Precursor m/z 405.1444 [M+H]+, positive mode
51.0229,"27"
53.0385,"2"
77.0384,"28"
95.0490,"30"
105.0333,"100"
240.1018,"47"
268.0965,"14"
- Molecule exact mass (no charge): 404.1372
- Formula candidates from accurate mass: C23H20N2O5 (-0.2 ppm), C17H25ClF4O4 (-1.5 ppm), C13H26FN2O9P (+2.8 ppm), C20H21FN2O6 (-3.1 ppm); 83 CHNOPSFCl formulas within 5 ppm
- What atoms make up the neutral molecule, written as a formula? C23H20N2O5
- Give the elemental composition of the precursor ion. C23H21N2O5+
- Fragment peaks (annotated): 268.0965 C16H14NO3+; 240.1018 C15H14NO2+; 105.0333 C7H5O+; 95.0490 C6H7O+; 77.0384 C6H5+
- Assigned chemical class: Amino acids, peptides, and analogues
- Functional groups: carboxylic acid; amide; phenol; benzene ring
- Structure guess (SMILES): O=C(O)c1ccc(NC(=O)C(Cc2ccc(O)cc2)NC(=O)c2ccccc2)cc1
- What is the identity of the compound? bentiromide
- Instrument: Orbitrap ID-X, MSn scans merged into one pseudo-MS2
- Collision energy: merged NCE 15/20/40/60
